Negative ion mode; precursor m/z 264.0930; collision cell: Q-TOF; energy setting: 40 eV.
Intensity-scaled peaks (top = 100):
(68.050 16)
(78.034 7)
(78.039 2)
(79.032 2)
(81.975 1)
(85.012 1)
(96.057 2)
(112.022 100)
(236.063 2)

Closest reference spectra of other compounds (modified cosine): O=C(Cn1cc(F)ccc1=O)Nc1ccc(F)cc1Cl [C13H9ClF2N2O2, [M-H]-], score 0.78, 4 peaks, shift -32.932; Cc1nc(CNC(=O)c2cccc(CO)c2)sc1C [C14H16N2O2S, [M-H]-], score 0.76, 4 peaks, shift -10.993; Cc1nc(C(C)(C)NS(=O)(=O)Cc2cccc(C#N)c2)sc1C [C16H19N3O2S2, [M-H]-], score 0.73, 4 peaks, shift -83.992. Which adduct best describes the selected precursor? [M-H]-. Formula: C11H15N5OS. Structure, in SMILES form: CCn1nncc1C(=O)NCc1nc(C)c(C)s1.
